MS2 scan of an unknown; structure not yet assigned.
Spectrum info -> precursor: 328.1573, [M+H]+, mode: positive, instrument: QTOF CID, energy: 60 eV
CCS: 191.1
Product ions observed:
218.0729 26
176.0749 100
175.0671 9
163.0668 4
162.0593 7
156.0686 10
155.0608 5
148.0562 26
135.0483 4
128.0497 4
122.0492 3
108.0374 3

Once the [M+H]+ adduct is accounted for, M = 328.1573 - 1.0073 = 327.1500 Da.
Against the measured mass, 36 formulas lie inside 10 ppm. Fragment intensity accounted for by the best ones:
C17H18FN5O +1.5 ppm, 98%
C14H19F2N5O2 -2.0 ppm, 85%
C15H23FN3O2P -3.6 ppm, 85%
C14H22FN5OS -8.8 ppm, 83%
Top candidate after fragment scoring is C17H18FN5O at +1.5 ppm with RDBE 11.
So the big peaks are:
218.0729 C11H9FN3O+, loss of C6H10N2
176.0749 C10H9FN2+, loss of C7H10N3O
175.0671 C10H8FN2+, loss of C7H11N3O
163.0668 C9H8FN2+, loss of C8H11N3O
162.0593 C9H7FN2+, loss of C8H12N3O
155.0608 C10H7N2+, loss of C7H12FN3O
128.0497 C9H6N+, loss of C8H13FN4O
Fragment-to-structure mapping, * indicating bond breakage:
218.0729 *C(=O)NCc1ccc(-n2ccnc2)c(F)c1
176.0749 *Cc1ccc(-n2ccnc2)c(F)c1
175.0671 *Cc1ccc(-n2ccnc2)c(F)c1
163.0668 *c1ccc(-n2ccnc2)c(F)c1
This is 1-{[3-fluoro-4-(1H-imidazol-1-yl)phenyl]methyl}-3-[(1-methyl-1H-pyrrol-3-yl)methyl]urea (C17H18FN5O): Cn1ccc(CNC(=O)NCc2ccc(-n3ccnc3)c(F)c2)c1
